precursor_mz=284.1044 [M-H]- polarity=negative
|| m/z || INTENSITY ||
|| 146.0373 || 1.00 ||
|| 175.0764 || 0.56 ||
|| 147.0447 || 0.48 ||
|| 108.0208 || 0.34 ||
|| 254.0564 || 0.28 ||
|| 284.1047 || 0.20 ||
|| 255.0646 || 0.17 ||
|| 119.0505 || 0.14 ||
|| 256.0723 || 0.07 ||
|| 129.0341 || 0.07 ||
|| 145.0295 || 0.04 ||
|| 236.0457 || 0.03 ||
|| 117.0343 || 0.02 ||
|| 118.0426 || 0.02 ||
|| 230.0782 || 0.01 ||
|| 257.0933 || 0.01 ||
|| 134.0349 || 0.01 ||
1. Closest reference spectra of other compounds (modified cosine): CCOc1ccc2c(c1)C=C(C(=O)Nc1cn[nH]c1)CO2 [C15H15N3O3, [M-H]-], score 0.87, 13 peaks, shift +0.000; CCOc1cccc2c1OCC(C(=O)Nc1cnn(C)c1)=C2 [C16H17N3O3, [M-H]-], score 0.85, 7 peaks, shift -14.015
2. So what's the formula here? C15H15N3O3
3. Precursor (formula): C15H14N3O3-
4. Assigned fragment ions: 254.0564 C13H8N3O3-; 175.0764 C11H11O2-; 147.0447 C9H7O2-; 146.0373 C7H4N3O-; 108.0208 C4H2N3O-
5. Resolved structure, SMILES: CCOc1cccc2c1OCC(C(=O)Nc1cn[nH]c1)=C2
6. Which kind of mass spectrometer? Bruker timsTOF Pro 2
7. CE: 20/40/60 eV combined
8. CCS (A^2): 171.4
